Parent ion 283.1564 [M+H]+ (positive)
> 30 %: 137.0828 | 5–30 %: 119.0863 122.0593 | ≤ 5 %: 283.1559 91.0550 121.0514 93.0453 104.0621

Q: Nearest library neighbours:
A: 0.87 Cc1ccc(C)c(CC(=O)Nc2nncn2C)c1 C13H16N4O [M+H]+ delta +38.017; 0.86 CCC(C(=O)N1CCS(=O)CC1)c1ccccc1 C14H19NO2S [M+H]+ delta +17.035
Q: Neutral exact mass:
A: 282.1481
Q: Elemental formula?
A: C16H18N4O
Q: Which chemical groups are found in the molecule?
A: amide, nitrile, benzene ring, pyrazole
Q: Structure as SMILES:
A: Cc1ccc(CC(=O)Nc2c(C#N)c(C)nn2C)cc1C
Q: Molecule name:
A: N-(4-cyano-1,3-dimethyl-1H-pyrazol-5-yl)-2-(3,4-dimethylphenyl)acetamide
Q: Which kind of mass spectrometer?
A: Bruker timsTOF Pro 2
Q: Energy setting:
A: stepped 20/40/60 eV
Q: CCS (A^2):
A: 170.2
